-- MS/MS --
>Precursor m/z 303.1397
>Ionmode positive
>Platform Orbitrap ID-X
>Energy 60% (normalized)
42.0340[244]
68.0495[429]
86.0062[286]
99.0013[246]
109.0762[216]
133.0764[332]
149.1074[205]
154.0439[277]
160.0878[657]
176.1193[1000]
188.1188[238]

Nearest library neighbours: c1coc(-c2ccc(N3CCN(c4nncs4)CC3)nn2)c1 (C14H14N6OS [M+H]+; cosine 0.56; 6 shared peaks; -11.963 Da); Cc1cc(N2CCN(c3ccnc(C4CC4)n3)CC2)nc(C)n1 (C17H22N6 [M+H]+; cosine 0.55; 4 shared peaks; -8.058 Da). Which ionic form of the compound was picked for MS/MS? [M+H]+. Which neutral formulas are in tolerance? C8H17F3N6O3 (+3.3 ppm), C14H18N6S (+3.5 ppm), C8H20F2N6O2S (-4.1 ppm); 18 CHNOPSFCl formulas within 5 ppm. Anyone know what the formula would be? C14H18N6S. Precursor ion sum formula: C14H19N6S+. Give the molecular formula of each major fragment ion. 176.1193 C10H14N3+, 160.0878 C9H10N3+, 154.0439 C6H8N3S+, 133.0764 C8H9N2+, 99.0013 C3H3N2S+. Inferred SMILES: Cc1cc(NC2CN(c3nnc(C)s3)C2)nc(C2CC2)n1.
